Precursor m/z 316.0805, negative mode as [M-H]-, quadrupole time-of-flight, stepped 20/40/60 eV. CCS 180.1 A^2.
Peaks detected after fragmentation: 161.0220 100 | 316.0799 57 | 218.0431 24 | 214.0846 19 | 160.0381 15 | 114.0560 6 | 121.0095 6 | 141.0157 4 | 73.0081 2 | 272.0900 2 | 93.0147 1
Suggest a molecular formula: C14H14F3NO4
Compound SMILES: O=C(O)C1CCN(C(=O)COc2cccc(C(F)(F)F)c2)C1
